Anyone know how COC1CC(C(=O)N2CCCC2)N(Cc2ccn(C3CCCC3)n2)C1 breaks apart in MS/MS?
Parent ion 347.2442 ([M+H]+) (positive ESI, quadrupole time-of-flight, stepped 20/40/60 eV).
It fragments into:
**<5%** 83.061 216.150
**>30%** 81.045 149.108 248.176 347.244
CCS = 186.0
